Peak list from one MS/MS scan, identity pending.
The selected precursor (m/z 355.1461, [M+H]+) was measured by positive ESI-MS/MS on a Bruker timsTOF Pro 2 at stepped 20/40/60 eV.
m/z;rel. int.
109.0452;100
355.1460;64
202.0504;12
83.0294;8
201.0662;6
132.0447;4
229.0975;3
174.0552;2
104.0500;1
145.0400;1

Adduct [M+H]+ -> M = 355.1461 - 1.0073 = 354.1388 Da
78 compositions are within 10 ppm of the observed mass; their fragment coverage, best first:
C13H19FN8OS +0.5 ppm, 100%
C17H20F2N2O4 -0.8 ppm, 100%
C20H19FN2O3 +2.4 ppm, 100%
Same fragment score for C20H19FN2O3 and C17H20F2N2O4; reported formula C20H19FN2O3 (error +2.4 ppm, RDBE 12).
Proposed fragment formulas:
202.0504 C11H8NO3+, loss of C9H12FN
201.0662 C11H9N2O2+, loss of C9H11FO
132.0447 C8H6NO+, loss of C12H14FNO2
109.0452 C7H6F+, loss of C13H14N2O3; fluorobenzyl
Candidate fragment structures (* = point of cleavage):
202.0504 *C(=O)c1cccc(N2C(=O)CCC2=O)c1
109.0452 *Cc1ccccc1F
So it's CCN(Cc1ccccc1F)C(=O)c1cccc(N2C(=O)CCC2=O)c1, which fits C20H19FN2O3.
